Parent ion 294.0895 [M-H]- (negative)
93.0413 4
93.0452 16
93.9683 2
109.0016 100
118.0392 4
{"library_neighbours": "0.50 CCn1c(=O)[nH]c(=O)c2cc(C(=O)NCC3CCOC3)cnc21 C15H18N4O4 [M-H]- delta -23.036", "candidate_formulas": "C11H16F3N3OS (+0.5 ppm), C7H16F3N3O6 (-7.9 ppm), C16H16ClF2N (+9.6 ppm); 36 CHNOPSFCl formulas within 10 ppm", "formula": "C11H16F3N3OS", "groups": "trifluoromethyl", "smiles": "CC(C)(C)OC1CC(Nc2nnc(C(F)(F)F)s2)C1", "instrument": "Bruker timsTOF Pro 2", "collision_energy": "60 eV", "ccs": "179.2"}
